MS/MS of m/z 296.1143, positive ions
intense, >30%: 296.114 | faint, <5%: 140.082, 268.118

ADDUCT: [M+H]+
CANDIDATE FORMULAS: C15H13N5O2 (+0.3 ppm), C9H19Cl2N7 (-3.0 ppm), C12H14FN5O3 (-3.5 ppm); 15 CHNOPSFCl formulas within 5 ppm
FORMULA: C15H13N5O2
SMILES: O=C1Nc2cc(Nc3ncnc4[nH]ccc34)ccc2OC1C
INSTRUMENT: Orbitrap ID-X
COLLISION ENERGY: NCE 20%
